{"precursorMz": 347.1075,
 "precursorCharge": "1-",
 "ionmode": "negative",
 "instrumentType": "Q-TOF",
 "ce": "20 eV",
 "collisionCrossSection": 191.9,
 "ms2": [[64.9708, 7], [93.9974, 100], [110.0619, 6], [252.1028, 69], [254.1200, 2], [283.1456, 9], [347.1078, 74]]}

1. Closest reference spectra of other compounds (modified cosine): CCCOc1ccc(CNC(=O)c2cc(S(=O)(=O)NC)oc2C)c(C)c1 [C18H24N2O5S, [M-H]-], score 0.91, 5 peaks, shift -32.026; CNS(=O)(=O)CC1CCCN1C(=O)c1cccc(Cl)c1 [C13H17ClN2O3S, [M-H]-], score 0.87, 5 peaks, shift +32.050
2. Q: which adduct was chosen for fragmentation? [M-H]-
3. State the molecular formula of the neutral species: C17H20N2O4S
4. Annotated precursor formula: C17H19N2O4S-
5. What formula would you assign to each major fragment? 252.1028 C16H14NO2-; 110.0619 C6H8NO-; 93.9974 CH4NO2S-; 64.9708 HO2S-
6. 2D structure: CNS(=O)(=O)c1cc(C(=O)NCC2(c3ccccc3)CC2)c(C)o1
